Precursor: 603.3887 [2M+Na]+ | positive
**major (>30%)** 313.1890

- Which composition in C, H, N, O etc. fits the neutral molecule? C17H26N2O2
- Number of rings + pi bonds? 6
- Instrument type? Bruker timsTOF Pro 2
- Energy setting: stepped 20/40/60 eV
- Collision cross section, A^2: 255.2
